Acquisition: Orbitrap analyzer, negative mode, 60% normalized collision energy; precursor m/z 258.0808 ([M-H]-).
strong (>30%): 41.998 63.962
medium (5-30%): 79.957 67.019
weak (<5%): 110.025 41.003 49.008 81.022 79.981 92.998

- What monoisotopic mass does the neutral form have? 259.0878
- Report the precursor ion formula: C11H16NO4S-
- Identify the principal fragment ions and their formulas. 79.957 O3S-; 67.019 C4H3O-; 63.962 O2S-; 41.998 CNO-
- What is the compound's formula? C11H17NO4S
- What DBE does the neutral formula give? 4
- Give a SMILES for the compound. CCC(CC)CS(=O)(=O)NC(=O)c1ccco1
